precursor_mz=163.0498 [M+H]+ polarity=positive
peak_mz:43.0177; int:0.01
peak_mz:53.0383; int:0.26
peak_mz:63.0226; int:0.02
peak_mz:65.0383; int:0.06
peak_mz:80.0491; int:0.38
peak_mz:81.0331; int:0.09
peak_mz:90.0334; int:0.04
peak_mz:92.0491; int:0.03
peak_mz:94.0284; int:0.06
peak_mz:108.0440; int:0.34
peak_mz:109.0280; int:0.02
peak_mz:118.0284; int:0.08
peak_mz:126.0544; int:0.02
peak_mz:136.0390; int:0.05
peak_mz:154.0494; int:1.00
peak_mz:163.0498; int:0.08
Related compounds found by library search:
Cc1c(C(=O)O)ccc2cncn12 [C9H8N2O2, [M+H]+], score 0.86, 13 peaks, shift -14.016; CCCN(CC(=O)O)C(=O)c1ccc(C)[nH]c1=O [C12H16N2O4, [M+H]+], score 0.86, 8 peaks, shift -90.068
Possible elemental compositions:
C8H6N2O2 (-2.5 ppm)
State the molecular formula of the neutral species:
C8H6N2O2
Assigned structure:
O=C(O)c1ccn2cncc2c1
Molecule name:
IMIDAZO[1,5-A]PYRIDINE-7-CARBOXYLIC ACID
Instrument:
Orbitrap ID-X
Energy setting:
45% (normalized)
